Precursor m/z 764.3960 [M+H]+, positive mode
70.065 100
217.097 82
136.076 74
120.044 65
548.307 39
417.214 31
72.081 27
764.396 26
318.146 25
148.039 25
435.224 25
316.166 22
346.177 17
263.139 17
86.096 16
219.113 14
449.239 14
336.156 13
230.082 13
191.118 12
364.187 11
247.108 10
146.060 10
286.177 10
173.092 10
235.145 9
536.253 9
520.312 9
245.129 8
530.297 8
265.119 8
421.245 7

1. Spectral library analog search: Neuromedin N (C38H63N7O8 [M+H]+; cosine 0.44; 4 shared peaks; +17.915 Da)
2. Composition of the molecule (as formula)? C39H53N7O9
3. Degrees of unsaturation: 17
4. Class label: Carboxylic acids and derivatives / Amino acids, peptides, and analogues
5. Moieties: lactam, phenol, alcohol, benzene ring, pyrrolidine
6. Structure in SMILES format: CCC(C)C1NC(=O)C2CCCN2C(=O)C(C(C)C)NC(=O)c2ccccc2NC(=O)C(Cc2ccc(O)cc2)NC(=O)C(C)NC(=O)C(C(C)O)NC1=O
7. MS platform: Orbitrap ID-X
8. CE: stepped or merged NCE 20/30/60
